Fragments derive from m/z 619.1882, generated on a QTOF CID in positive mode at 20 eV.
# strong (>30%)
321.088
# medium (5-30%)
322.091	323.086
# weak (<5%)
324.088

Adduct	[2M+Na]+
Neutral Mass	298.0987
Formula	C13H18N2O4S
